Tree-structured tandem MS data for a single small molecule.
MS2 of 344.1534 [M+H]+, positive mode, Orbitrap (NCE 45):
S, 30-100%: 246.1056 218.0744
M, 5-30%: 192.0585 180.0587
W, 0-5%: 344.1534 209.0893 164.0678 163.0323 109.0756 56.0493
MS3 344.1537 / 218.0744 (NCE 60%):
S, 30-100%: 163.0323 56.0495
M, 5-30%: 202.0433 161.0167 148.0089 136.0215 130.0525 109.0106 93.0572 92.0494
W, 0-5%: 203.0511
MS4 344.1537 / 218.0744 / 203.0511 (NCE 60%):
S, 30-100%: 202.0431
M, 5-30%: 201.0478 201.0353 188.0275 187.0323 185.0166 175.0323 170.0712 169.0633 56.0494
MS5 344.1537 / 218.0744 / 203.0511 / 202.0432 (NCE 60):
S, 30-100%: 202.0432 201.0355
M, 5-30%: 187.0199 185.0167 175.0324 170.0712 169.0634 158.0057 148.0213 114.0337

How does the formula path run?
C17H22N5OS+, minus C6H10N2O gives C11H12N3S+, minus CH3 gives C10H9N3S+, minus H gives C10H8N3S+
Formula: C17H21N5OS
Smiles: n1c(C2CCCCN2c2ncnc3sc(C)c(C)c23)noc1CC
